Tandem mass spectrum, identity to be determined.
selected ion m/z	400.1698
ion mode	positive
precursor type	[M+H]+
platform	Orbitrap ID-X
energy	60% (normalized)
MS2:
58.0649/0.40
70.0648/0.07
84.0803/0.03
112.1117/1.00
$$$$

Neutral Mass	399.1628
Precursor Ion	C18H27FN3O4S+
Fragments	112.1117 C7H14N+; 70.0648 C4H8N+; 58.0649 C3H8N+
Diagnostic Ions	84.0803 = tetrahydropyridinium (piperidine type)
Formula	C18H26FN3O4S
Rdbe	7
Groups	carboxylic acid, tertiary amine, sulfonamide, benzene ring, piperidine, piperazine, aryl fluoride
Smiles	S(=O)(=O)(c1cc(F)cc(C(=O)O)c1)N1CCN(CC2CCCCN2C)CC1
